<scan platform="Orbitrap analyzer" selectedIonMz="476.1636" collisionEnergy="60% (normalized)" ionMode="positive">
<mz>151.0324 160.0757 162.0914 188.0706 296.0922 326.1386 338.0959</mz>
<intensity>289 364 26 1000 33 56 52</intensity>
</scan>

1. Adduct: [M+H]+
2. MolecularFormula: C26H25N3O4S
3. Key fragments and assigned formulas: 338.0959 C18H16N3O2S+, 326.1386 C19H20NO4+, 188.0706 C11H10NO2+, 160.0757 C10H10NO+, 151.0324 C7H7N2S+
4. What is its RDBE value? 16
5. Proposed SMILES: COc1ccc(C2C(C(=O)Nc3nc4ccccc4s3)=C(C)NC3=C2C(=O)CCC3)c(OC)c1
6. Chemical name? N-(1,3-BENZOTHIAZOL-2-YL)-4-(2,4-DIMETHOXYPHENYL)-2-METHYL-5-OXO-1,4,5,6,7,8-HEXAHYDROQUINOLINE-3-CARBOXAMIDE
